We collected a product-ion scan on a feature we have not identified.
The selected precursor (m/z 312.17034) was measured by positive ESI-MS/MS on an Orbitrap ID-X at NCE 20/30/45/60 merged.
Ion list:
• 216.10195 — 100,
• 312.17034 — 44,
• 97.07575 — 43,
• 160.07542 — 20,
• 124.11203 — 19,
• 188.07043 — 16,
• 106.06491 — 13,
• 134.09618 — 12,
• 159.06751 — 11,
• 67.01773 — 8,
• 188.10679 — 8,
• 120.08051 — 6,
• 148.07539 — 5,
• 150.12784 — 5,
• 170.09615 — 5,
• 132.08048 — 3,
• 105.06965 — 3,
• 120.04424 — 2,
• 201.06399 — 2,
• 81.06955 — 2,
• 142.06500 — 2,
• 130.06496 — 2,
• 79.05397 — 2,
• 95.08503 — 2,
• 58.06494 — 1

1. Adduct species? [M+H]+
2. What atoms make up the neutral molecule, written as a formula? C18H21N3O2
3. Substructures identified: imide; benzene ring; pyrazole
4. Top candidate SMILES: Cc1cc(C)n(CC2CC(=O)N(c3ccc(CC)cc3)C2=O)n1
